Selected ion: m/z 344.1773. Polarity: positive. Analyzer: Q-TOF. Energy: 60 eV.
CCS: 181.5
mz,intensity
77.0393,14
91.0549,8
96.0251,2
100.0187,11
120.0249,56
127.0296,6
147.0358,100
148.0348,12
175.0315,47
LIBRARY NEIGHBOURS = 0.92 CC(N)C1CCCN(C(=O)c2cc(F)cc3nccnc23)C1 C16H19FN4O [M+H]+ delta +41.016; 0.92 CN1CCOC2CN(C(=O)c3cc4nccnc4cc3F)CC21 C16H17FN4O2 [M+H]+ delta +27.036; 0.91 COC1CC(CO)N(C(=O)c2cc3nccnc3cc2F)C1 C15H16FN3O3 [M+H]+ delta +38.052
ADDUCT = [M+H]+
FORMULA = C19H22FN3O2
FRAGMENTS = 175.0315 C9H4FN2O+; 147.0358 C8H4FN2+; 127.0296 C8H3N2+
GROUPS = amide, benzene ring, aryl fluoride
SMILES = c12cc(F)c(C(=O)N(C)C3CC(OCC)C34CCC4)cc1nccn2
